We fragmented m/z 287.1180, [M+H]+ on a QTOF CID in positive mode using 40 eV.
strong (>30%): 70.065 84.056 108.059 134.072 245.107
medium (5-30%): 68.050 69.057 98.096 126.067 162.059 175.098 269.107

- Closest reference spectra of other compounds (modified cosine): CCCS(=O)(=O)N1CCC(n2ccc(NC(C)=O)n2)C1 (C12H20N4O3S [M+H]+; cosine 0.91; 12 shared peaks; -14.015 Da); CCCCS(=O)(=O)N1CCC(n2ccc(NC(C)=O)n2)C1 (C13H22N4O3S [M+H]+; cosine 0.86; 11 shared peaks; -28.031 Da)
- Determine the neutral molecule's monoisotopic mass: 286.1100
- What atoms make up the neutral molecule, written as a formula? C11H18N4O3S
- Top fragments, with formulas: 269.107 C11H17N4O2S+; 245.107 C9H17N4O2S+; 134.072 C7H8N3+; 84.056 C3H6N3+; 70.065 C4H8N+
- Which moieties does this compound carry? amide; sulfonamide; pyrrolidine; pyrazole
- Canonical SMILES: c1cn(C2CCN(S(=O)(=O)CC)C2)nc1NC(C)=O
- What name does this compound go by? N-{1-[1-(ethanesulfonyl)pyrrolidin-3-yl]-1H-pyrazol-3-yl}acetamide
